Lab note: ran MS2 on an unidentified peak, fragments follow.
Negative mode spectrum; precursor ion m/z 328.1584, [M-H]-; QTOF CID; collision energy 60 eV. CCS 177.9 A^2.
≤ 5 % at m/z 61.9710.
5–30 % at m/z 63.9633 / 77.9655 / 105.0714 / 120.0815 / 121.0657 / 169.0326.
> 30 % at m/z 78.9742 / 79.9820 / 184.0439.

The [M-H]- assignment implies a neutral mass of 328.1584 + 1.0073 = 329.1657 Da.
Of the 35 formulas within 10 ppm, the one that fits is C16H27NO4S (-1.2 ppm, RDBE 4).
Subformula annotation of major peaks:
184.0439 C8H10NO2S-, loss of C8H16O2
169.0326 C8H9O2S-, loss of C8H17NO2
105.0714 C8H9-, loss of C8H17NO4S
79.9820 H2NO2S-, loss of C16H24O2
78.9742 HNO2S-, loss of C16H25O2
77.9655 NO2S-, loss of C16H26O2
63.9633 O2S-, loss of C16H26NO2
Putative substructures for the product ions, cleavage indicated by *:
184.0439 *NS(=O)(=O)c1cc(C)ccc1C
169.0326 *S(=O)(=O)c1cc(C)ccc1C
105.0714 *c1cc(C)ccc1C
79.9820 *NS(*)(=O)=O
Spectrum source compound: Cc1ccc(C)c(S(=O)(=O)NC(CO)CC(O)C(C)(C)C)c1, C16H27NO4S.
